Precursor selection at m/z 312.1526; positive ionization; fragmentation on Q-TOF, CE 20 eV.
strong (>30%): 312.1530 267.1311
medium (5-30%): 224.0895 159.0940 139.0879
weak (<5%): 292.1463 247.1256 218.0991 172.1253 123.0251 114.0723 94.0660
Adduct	[M+H]+
Formula	C15H19F2N3O2
Smiles	CN(CC1CC(F)CN1CC(N)=O)C(=O)c1ccccc1F
